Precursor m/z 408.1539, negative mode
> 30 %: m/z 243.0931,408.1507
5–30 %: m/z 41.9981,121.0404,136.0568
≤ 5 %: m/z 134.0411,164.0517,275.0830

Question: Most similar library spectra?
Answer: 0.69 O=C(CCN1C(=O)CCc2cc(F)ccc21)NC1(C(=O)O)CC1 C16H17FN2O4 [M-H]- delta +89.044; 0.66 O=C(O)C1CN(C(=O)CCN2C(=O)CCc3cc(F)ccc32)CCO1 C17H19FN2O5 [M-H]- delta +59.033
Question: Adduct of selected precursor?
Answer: [M-H]-
Question: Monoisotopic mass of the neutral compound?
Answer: 409.1602
Question: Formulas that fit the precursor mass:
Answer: C25H25ClFNO (+0.7 ppm), C18H33ClNO3PS (+1.1 ppm), C14H23F3N7O2P (+2.2 ppm), C23H21F2N3O2 (+2.4 ppm), C15H26ClF2N7S (-3.7 ppm); 71 CHNOPSFCl formulas within 5 ppm
Question: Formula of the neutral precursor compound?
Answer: C23H21F2N3O2
Question: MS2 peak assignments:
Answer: 136.0568 C8H7FN-; 121.0404 C6H5N2O-; 41.9981 CNO-
Question: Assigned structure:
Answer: Cc1cc(CNC(=O)c2cncc(C(=O)NCc3ccc(F)c(C)c3)c2)ccc1F
Question: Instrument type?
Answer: Orbitrap ID-X
Question: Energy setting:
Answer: NCE 20/30/60 merged
